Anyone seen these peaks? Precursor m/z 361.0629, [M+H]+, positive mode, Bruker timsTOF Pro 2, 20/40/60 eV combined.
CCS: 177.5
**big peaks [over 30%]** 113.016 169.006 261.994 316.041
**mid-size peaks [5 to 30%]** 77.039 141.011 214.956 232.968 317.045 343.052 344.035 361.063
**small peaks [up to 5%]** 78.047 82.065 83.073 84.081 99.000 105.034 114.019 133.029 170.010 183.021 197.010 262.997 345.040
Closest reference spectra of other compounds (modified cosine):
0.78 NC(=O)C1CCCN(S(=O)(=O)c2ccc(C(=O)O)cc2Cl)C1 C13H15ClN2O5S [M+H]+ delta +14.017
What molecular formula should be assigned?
C14H17ClN2O5S
Signature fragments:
84.081 = tetrahydropyridinium (piperidine type); 77.039 = phenyl
Substructures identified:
carboxylic acid; amide; sulfonamide; benzene ring; piperidine; aryl chloride
SMILES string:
Cc1c(C(=O)O)cc(Cl)cc1S(=O)(=O)N1CCC(C(N)=O)CC1
